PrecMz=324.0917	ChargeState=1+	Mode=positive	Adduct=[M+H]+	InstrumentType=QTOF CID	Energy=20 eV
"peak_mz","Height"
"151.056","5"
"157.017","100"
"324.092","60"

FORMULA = C15H15ClFN3O2
PRECURSOR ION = C15H16ClFN3O2+
SMILES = c12cc(F)ccc1OCC(NC(=O)c1nn(C)c(C)c1Cl)C2
NAME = 4-chloro-N-(6-fluoro-3,4-dihydro-2H-1-benzopyran-3-yl)-1,5-dimethyl-1H-pyrazole-3-carboxamide
